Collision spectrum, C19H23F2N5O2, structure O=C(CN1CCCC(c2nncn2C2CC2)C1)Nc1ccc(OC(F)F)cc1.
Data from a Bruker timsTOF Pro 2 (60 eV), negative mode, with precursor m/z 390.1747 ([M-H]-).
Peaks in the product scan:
# Strong
107.038; 118.030 [C7H4NO-]; 122.073 [C6H8N3-]; 134.025 [C7H4NO2-]; 138.036 [C7H5FNO-]; 158.042 [C7H6F2NO-]; 215.064 [C9H9F2N2O2-]
# Medium
90.035 [C6H4N-]; 95.045; 106.030 [C6H4NO-]; 107.049 [C7H7O-]; 130.031; 134.071 [C7H8N3-]; 147.033; 147.057 [C8H7N2O-]; 163.100; 165.115; 178.032 [C9H5FNO2-]; 198.038 [C9H6F2NO2-]
# Weak
148.075
Collision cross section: 204.1
